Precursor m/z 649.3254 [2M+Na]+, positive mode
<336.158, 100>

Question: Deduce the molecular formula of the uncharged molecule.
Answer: C19H23NO3
Question: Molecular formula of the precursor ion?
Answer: C38H46N2NaO6+
Question: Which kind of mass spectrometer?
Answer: Bruker timsTOF Pro 2
Question: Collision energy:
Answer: 40 eV
Question: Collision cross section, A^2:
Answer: 243.1
